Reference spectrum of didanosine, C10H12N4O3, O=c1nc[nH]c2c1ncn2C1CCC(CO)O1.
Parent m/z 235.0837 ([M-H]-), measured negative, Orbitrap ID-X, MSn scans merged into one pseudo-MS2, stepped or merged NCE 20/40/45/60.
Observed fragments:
strong (>30%): 135.0307 [C5H3N4O-] 235.0827 [C10H11N4O3-]
medium (5-30%): 65.9982 108.0200 92.0251 134.0230 [C5H2N4O-] 65.0142 126.0304
weak (<5%): 82.0408 175.0618 [C8H7N4O-]
